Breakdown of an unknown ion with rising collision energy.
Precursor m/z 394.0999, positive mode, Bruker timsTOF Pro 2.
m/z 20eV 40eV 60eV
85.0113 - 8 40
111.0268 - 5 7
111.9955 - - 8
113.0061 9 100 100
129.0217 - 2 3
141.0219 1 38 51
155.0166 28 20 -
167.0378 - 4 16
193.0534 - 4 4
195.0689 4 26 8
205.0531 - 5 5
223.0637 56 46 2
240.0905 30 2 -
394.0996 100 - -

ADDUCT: [M+H]+
FORMULA: C18H20ClN3O3S
SMILES: O=C(O)CC(NC(=O)C1CCN(c2ccc(Cl)cn2)CC1)c1cccs1
